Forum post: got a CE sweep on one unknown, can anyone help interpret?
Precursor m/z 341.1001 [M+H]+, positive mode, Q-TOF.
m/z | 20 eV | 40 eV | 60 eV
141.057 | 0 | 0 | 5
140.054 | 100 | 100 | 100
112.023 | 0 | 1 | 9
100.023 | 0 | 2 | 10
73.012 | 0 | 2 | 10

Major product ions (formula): 140.054 C7H10NS+, 100.023 C4H6NS+. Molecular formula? C15H20N2O3S2. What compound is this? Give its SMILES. c1c(C)ccc(OC)c1S(=O)(=O)NC(C)(C)c1nc(C)cs1.
